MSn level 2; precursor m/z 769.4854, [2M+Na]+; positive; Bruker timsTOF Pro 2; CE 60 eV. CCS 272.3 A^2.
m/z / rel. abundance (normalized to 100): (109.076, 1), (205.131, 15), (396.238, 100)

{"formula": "C20H31N5O2", "fragments": "396.238 C20H31N5NaO2+, 205.131 C10H18N2NaO+", "name": "N-[(1-cyclopentyl-1H-pyrazol-3-yl)methyl]-3-(pyrrolidine-1-carbonyl)piperidine-1-carboxamide", "smiles": "O=C(NCc1ccn(C2CCCC2)n1)N1CCCC(C(=O)N2CCCC2)C1"}
